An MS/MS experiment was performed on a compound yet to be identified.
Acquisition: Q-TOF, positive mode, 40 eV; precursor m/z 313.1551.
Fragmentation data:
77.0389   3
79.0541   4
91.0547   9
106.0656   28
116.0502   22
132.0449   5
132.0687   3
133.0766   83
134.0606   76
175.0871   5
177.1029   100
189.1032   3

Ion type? [M+H]+. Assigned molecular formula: C18H20N2O3. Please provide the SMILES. c12ccc(OC)cc1OCCN(C(=O)c1ccccc1NC)C2.
